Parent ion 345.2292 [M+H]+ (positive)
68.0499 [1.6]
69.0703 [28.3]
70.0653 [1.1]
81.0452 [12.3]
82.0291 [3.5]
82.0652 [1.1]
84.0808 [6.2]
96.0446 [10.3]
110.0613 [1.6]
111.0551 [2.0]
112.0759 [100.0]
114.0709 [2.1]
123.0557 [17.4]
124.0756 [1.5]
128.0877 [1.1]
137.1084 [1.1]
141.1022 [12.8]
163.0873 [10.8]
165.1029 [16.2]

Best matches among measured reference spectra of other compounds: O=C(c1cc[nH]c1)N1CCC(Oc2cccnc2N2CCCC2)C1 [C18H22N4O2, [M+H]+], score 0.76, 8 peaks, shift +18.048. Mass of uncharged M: 344.2212. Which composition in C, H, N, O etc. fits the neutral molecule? C19H28N4O2. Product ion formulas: 165.1029 C9H13N2O+; 141.1022 C7H13N2O+; 123.0557 C6H7N2O+; 112.0759 C6H10NO+; 69.0703 C5H9+. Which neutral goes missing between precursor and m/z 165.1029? C10H16N2O. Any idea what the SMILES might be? O=C1NCCC1CCN1CCC(Oc2cccnc2N2CCCC2)C1. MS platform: Bruker timsTOF Pro 2. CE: 60 eV. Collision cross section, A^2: 181.0.
